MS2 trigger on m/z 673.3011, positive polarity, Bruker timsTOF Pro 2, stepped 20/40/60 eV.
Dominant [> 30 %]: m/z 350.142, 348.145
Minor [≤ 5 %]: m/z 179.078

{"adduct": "[2M+Na]+", "formula": "C16H24ClN3O2", "fragments": "348.145 C16H24ClN3NaO2+", "groups": "amide; urea; benzene ring; aryl chloride", "smiles": "CCCNC(=O)C(C)NC(=O)NC(CC)c1ccc(Cl)cc1"}
